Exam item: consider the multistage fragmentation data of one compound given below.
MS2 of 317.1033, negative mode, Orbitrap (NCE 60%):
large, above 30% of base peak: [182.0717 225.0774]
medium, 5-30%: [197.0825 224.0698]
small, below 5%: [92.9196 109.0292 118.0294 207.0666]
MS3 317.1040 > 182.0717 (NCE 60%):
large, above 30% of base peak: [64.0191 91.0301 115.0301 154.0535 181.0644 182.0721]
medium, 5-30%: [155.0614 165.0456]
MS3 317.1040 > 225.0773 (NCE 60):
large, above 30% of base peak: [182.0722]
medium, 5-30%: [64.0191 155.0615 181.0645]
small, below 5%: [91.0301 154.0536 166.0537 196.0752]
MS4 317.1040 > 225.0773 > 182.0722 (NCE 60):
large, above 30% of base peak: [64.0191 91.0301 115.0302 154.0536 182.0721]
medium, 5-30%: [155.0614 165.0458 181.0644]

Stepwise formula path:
C18H13N4O2- -(C7H5NO2)-> C11H8N3-
C18H13N4O2- -(C6H4O)-> C12H9N4O- -(CHNO)-> C11H8N3-
Ionization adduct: [M-H]-
Elemental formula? C18H14N4O2
Q: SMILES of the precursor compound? c1cc(N)cc(-c2cc3c(Oc4cccc(O)c4)ncnc3[nH]2)c1
